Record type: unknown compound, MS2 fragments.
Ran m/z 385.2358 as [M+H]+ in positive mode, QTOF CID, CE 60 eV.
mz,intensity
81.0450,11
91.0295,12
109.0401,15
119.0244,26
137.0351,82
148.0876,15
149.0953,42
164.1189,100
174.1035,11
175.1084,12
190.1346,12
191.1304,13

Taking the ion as [M+H]+, the neutral mass is 385.2358 - 1.0073 = 384.2285 Da.
With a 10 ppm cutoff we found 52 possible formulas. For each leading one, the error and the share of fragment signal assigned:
C17H29FN6O3 0.0 ppm, 100%
C18H33N4O3P -1.3 ppm, 100%
C20H28N6O2 +3.0 ppm, 100%
C17H32N6O2S -5.8 ppm, 100%
Coverage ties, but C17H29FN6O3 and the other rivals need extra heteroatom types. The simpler C20H28N6O2 is right (+3.0 ppm; RDBE 10).
With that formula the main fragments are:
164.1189 C9H14N3+, loss of C11H15N3O2
148.0876 C8H10N3+, loss of C12H19N3O2
137.0351 C6H5N2O2+, loss of C14H24N4
119.0244 C6H3N2O+, loss of C14H26N4O
109.0401 C5H5N2O+, loss of C15H24N4O
Fragment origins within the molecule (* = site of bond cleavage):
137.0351 *Oc1ncccc1NC(*)=O
119.0244 *C(=O)Nc1cccnc1*
109.0401 *Nc1cccnc1O*
Result: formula C20H28N6O2, SMILES CC(C)Oc1ncccc1NC(=O)N1CCN(c2nccc(C(C)C)n2)CC1
